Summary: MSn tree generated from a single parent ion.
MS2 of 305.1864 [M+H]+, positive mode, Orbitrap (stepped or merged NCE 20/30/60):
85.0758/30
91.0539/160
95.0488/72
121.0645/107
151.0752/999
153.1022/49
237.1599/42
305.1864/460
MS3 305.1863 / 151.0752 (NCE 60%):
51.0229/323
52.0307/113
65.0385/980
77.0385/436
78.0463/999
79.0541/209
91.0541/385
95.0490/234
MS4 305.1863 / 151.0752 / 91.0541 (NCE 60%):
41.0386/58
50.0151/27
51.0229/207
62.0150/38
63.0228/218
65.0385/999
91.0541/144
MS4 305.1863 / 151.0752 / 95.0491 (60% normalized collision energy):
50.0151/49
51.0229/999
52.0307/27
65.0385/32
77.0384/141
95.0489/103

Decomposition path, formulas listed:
C17H25N2O3+, minus C8H14N2O gives C9H11O2+, minus C2H4O2 gives C7H7+
C17H25N2O3+, minus C8H14N2O gives C9H11O2+, minus C3H4O gives C6H7O+
{"formula": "C17H24N2O3", "smiles": "COc1cc(CN2CCN(C(=O)C3CC3)CC2)cc(OC)c1"}
